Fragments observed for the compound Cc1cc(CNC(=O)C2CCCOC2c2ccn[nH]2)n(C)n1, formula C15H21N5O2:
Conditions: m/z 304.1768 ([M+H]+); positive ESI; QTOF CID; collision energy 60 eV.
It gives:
Mid-size peaks (5–30 %)	81.0457, 107.0615, 80.0500, 95.0249, 133.0763, 95.0607, 106.0656
Big peaks (> 30 %)	109.0764
